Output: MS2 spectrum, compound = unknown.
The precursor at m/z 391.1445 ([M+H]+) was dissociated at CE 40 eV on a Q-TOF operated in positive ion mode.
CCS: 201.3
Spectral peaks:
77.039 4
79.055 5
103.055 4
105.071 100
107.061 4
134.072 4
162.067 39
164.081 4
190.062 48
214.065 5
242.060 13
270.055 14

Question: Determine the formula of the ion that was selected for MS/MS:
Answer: C18H23N4O4S+
Question: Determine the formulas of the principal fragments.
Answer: 190.062 C9H8N3O2+, 162.067 C8H8N3O+, 105.071 C8H9+
Question: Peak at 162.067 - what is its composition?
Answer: C8H8N3O+
Question: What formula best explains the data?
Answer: C18H22N4O4S
Question: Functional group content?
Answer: amide, sulfonamide, benzene ring, pyrimidine
Question: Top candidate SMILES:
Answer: Cc1ccc(CNC(=O)Cn2cnc3c(c2=O)CCN(S(C)(=O)=O)C3)cc1
